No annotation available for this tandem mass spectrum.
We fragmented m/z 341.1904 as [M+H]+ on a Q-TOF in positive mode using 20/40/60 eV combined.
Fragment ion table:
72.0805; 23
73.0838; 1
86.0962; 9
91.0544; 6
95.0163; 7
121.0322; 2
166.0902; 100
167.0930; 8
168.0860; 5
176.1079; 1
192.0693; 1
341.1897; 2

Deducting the [M+H]+ adduct from the precursor gives 341.1904 - 1.0073 = 340.1831 Da.
Only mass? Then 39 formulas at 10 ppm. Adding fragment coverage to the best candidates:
C15H22F2N6O +2.4 ppm, 96%
C17H28N2O3S +3.1 ppm, 95%
C15H25FN6S -4.2 ppm, 94%
Equal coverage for C17H28N2O3S and C15H22F2N6O in the MS/MS; the formula we report is C17H28N2O3S (+3.1 ppm, RDBE 5).
Assigned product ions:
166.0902 C6H16NO2S+, loss of C11H13NO
95.0163 C2H7O2S+, loss of C15H22N2O
86.0962 C5H12N+, loss of C12H17NO3S
72.0805 C4H10N+, loss of C13H19NO3S
Bond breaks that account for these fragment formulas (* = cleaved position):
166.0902 *N(CC)C(C)CS(C)(=O)=O
95.0163 *CS(C)(=O)=O
86.0962 *CC(C)N(*)CC
Record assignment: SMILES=c1(C(C)(C)CNC(=O)N(CC)C(C)CS(C)(=O)=O)ccccc1; formula=C17H28N2O3S
